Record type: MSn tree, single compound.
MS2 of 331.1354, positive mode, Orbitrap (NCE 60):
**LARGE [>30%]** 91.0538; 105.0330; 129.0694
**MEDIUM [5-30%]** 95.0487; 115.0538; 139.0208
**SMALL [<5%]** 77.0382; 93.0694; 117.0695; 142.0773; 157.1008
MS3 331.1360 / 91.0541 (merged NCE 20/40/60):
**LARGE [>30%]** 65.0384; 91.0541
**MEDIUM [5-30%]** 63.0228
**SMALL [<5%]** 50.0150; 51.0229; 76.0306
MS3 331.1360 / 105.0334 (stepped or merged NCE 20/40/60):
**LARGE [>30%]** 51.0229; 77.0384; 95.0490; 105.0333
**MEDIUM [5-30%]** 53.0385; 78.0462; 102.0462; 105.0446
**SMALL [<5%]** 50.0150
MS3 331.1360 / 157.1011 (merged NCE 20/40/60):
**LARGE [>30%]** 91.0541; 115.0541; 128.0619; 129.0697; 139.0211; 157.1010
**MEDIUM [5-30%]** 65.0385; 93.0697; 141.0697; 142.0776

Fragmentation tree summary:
C19H23O3S+, minus C12H16O3S gives C7H7+
C19H23O3S+, minus C12H18O2S gives C7H5O+
C19H23O3S+, minus C7H10O3S gives C12H13+
Q: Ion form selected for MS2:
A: [M+H]+
Q: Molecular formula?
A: C19H22O3S
Q: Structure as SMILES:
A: Cc1ccc(S(=O)(=O)CCCCCC(=O)c2ccccc2)cc1
